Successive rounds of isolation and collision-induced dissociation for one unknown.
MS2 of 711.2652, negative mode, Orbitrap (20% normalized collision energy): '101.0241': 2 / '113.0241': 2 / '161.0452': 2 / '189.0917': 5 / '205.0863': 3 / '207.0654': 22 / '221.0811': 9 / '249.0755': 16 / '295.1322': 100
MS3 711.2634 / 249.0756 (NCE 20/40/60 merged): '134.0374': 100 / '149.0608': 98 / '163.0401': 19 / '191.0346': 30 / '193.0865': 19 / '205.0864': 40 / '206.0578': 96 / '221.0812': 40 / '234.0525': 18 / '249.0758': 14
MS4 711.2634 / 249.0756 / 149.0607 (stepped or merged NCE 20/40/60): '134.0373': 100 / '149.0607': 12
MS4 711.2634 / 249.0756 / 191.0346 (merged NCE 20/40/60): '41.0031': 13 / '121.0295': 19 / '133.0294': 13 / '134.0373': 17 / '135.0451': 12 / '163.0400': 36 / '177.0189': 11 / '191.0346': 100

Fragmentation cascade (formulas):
C37H43O14-, minus C24H30O9 gives C13H13O5-, minus C4H4O3 gives C9H9O2-
C37H43O14-, minus C24H30O9 gives C13H13O5-, minus C3H6O gives C10H7O4-
ADDUCT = [M+HCOO]-
FORMULA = C36H42O12
CLASS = Diarylheptanoids / Linear diarylheptanoids
SMILES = c1(O)ccc(CCC(=O)CC(CCc2ccc(O)cc2)OC2OC(COC(=O)C=Cc3ccc(OC)c(OC)c3)C(O)C(O)C2O)cc1
